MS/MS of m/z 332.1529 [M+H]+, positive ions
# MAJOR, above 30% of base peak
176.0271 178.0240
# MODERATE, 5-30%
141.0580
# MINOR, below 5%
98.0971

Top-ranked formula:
C18H22ClN3O
Note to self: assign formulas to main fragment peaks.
176.0271 C10H7ClN+, 141.0580 C10H7N+
Top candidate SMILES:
Clc1ccc(CNCC2CCCN(C(C)=O)C2)c2ncccc12
Instrument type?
Bruker timsTOF Pro 2
CE:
40 eV
CCS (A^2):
178.3
